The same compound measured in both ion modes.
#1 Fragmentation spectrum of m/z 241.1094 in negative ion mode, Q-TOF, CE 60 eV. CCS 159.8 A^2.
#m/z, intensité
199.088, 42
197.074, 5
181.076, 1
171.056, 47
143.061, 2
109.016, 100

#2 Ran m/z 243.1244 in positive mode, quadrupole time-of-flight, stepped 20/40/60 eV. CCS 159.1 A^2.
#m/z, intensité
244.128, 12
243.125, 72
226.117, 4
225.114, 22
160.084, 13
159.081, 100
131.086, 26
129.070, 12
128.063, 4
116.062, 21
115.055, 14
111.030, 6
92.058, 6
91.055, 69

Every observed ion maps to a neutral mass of 242.1167 from 241.1094 as [M-H]-; 242.1171 from 243.1244 as [M+H]+.
1. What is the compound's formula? C13H14N4O
2. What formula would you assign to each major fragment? from the [M-H]- precursor, 109.016 C3HN4O-
3. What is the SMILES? n1c[nH]c(NC(=O)c2ccc3c(c2)CCCC3)n1
4. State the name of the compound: N-(4H-1,2,4-triazol-3-yl)-5,6,7,8-tetrahydronaphthalene-2-carboxamide
